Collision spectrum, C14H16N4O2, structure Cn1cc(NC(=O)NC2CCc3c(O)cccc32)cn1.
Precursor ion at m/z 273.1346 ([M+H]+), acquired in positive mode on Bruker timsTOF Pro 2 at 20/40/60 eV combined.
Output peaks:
273.1353 [255], 141.0776 [314], 133.0652 [809], 124.0511 [999], 115.0547 [54], 105.0706 [296], 103.0548 [75], 98.0722 [30], 97.0402 [24], 96.0564 [50], 82.0530 [29], 81.0456 [60], 79.0547 [80], 77.0392 [84], 69.0456 [29]
